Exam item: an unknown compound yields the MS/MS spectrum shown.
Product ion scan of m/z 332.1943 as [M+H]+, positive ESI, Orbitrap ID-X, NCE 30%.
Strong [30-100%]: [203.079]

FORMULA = C16H24F3N3O
SMILES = C1CCn2c(C(F)(F)F)nc(CNC3CCOC(C)(C)C3)c2C1
